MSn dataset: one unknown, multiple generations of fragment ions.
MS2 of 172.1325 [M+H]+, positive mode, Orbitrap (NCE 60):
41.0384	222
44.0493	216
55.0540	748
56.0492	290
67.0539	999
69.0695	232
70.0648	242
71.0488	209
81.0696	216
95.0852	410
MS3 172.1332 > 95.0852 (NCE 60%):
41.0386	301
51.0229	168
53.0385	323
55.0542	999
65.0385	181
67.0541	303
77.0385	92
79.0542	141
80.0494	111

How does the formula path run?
C9H18NO2+ -(C2H7NO2)-> C7H11+
1. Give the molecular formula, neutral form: C9H17NO2
2. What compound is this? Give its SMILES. CC1CNCCC1CCC(=O)O
